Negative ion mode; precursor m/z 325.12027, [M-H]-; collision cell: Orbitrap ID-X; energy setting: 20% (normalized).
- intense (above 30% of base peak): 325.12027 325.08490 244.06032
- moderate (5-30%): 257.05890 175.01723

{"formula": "C18H18N2O4", "smiles": "O=C1c2ccc(C(=O)NCC(C)C)cc2C(=O)N1Cc1ccco1"}
